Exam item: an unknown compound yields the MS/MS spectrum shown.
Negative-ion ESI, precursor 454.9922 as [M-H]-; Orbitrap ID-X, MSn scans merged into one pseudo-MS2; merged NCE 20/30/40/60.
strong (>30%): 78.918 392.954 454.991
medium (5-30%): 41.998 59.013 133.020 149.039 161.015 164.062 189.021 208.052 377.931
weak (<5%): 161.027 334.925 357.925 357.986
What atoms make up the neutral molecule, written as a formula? C17H15BrClFN4O3. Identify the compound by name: Selumetinib. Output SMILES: O(CCO)NC(=O)c1cc2c(ncn2C)c(F)c1Nc1ccc(Br)cc1Cl.
